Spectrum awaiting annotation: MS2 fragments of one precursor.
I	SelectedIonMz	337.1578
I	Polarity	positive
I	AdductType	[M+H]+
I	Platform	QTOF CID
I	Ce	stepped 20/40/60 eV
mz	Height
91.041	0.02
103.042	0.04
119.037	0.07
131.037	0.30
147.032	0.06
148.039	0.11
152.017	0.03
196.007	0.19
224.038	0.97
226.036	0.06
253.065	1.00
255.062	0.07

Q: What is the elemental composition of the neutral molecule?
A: C17H24N2O3S
Q: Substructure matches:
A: tertiary amine, benzene ring
Q: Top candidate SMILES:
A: CCS(=O)(=O)c1ccc2oc(CN3CC(C)(C)C3(C)C)nc2c1
